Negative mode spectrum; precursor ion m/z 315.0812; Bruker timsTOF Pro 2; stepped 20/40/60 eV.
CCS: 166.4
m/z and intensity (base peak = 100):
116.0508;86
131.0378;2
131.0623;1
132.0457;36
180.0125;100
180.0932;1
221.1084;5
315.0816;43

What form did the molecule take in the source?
[M-H]-
Uncharged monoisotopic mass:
316.0882
Which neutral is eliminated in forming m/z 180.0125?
C8H9NO
Which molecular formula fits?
C16H16N2O3S
Report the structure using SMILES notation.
c1ccccc1C(CO)NS(=O)(=O)c1ccc(C#N)cc1C
Name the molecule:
4-cyano-N-(2-hydroxy-1-phenylethyl)-2-methylbenzene-1-sulfonamide
